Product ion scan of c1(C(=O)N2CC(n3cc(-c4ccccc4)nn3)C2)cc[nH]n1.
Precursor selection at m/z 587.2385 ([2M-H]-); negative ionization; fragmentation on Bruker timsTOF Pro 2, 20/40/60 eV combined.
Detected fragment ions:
# Major, over 30%
293.1159 [C15H13N6O-]
# Moderate, 5 to 30%
116.0505, 144.0568 [C8H6N3-]
# Minor, up to 5%
148.0521 [C7H6N3O-], 265.1111
